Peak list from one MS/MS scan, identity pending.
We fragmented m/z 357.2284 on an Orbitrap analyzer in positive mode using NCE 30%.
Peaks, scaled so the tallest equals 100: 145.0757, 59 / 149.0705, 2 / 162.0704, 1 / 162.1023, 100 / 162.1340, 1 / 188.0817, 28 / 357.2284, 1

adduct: [M+H]+
precursor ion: C20H29N4O2+
fragments: 188.0817 C10H10N3O+; 162.1023 C9H12N3+; 145.0757 C9H9N2+
formula: C20H28N4O2
smiles: Cc1ccc2nc(CNC(=O)NC3CCC4(CCOCC4)CC3)cn2c1
